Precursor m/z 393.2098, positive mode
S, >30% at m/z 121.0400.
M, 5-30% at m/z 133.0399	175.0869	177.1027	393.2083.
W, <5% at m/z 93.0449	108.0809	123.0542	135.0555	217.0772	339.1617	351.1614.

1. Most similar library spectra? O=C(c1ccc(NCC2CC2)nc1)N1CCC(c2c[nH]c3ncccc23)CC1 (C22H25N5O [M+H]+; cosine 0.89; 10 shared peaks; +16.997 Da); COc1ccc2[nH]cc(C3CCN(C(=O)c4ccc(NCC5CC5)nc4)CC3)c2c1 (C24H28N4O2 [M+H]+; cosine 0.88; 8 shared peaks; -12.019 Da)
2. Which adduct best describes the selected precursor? [M+H]+
3. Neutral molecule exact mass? 392.2012
4. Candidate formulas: C15H32N6O2S2 (-0.7 ppm), C14H28N6O7 (+1.5 ppm), C23H25FN4O (+3.3 ppm), C13H29N8O4P (-6.2 ppm), C25H26F2N2 (-9.9 ppm); 75 CHNOPSFCl formulas within 10 ppm
5. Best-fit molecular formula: C23H25FN4O
6. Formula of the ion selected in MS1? C23H26FN4O+
7. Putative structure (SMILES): c1nc(NCC2CC2)ccc1C(=O)N1CCC(c2c[nH]c3cc(F)ccc23)CC1
8. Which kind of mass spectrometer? Bruker timsTOF Pro 2
9. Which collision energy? 40 eV
10. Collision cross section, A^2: 207.8
